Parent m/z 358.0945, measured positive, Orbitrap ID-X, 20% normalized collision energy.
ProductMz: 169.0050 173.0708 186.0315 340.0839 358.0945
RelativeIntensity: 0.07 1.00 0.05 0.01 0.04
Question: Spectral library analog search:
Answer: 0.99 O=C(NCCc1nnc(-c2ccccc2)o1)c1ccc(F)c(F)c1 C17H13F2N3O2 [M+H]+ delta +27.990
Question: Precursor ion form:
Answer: [M+H]+
Question: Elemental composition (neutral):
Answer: C18H16ClN3O3
Question: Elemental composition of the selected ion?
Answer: C18H17ClN3O3+
Question: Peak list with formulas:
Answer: 186.0315 C8H9ClNO2+, 173.0708 C10H9N2O+, 169.0050 C8H6ClO2+
Question: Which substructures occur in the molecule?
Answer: amide, methoxy, benzene ring, aryl chloride
Question: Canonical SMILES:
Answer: COc1cc(Cl)cc(C(=O)NCCc2nnc(-c3ccccc3)o2)c1
